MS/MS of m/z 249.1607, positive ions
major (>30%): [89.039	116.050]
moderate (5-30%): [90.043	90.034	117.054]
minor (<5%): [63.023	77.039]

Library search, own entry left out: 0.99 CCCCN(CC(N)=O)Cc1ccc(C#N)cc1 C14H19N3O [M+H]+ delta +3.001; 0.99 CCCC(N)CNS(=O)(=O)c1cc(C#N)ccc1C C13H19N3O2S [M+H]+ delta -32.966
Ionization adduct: [M+H]+
Assigned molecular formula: C14H20N2O2
Molecular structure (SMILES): COCCN(CCOC)Cc1cccc(C#N)c1
Instrument: Bruker timsTOF Pro 2
Which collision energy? 60 eV
CCS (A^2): 157.4
